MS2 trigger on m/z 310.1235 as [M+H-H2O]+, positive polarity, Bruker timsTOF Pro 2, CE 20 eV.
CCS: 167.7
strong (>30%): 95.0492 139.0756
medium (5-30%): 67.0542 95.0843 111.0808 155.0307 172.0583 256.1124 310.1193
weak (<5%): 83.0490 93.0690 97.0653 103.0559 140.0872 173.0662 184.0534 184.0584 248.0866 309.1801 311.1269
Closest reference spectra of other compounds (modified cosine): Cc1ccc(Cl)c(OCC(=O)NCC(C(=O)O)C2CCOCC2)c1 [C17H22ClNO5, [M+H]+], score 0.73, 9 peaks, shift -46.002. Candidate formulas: C9H16F3N7O3 (+0.4 ppm), C15H17N7S (+0.5 ppm), C16H19F2NO4 (-4.4 ppm); 48 CHNOPSFCl formulas within 10 ppm. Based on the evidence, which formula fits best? C16H19F2NO4. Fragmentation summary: 256.1124 C16H15FNO+; 172.0583 C8H8F2NO+; 155.0307 C8H5F2O+; 139.0756 C8H11O2+; 111.0808 C7H11O+; 95.0843 C7H11+; 95.0492 C6H7O+; 67.0542 C5H7+. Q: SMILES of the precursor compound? Cc1cc(F)c(C(=O)NCC(C(=O)O)C2CCOCC2)c(F)c1. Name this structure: 3-[(2,6-difluoro-4-methylphenyl)formamido]-2-(oxan-4-yl)propanoic acid.
